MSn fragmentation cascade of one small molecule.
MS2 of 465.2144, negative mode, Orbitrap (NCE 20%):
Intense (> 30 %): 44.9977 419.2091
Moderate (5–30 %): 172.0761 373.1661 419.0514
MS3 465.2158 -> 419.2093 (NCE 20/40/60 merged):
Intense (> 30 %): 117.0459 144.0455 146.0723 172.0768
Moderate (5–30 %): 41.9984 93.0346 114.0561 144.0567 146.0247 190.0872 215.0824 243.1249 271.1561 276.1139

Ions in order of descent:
C25H29N4O5- -(CH2O2)-> C24H27N4O3-
Which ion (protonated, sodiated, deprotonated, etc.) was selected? [M+HCOO]-. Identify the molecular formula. C24H28N4O3. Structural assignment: CCOc1ccccc1C(=O)N1CCCC1C(=O)NCc1nc2ccccc2n1CC.
